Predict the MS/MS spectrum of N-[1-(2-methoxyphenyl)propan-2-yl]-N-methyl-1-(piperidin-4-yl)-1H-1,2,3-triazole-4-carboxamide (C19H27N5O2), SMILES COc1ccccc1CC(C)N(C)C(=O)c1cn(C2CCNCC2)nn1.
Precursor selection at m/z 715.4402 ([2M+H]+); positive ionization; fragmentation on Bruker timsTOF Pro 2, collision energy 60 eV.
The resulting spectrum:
82.066 21 C5H8N+
84.082 136 C5H10N+
91.055 33 C7H7+
93.071 22 C7H9+
121.066 728 C8H9O+
149.097 999 C10H13O+
178.124 24 C11H16NO+
180.139 52 C11H18NO+
210.138 30
247.144 48
Collision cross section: 269.4
